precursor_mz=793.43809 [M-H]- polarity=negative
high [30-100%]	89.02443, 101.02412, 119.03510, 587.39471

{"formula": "C42H66O14", "fragments": "587.39471 C35H55O7-; 119.03510 C4H7O4-; 101.02412 C4H5O3-; 89.02443 C3H5O3-", "class": "Terpene glycosides", "smiles": "CC1OC(OC2CCC3(C)C(CCC4(C)C3CC=C3C5CC(C)(C)CCC5(C(=O)OC5OC(CO)C(O)C(O)C5O)CCC34C(=O)O)C2(C)C)C(O)C(O)C1O", "instrument": "Orbitrap ID-X", "collision_energy": "20% (normalized)"}
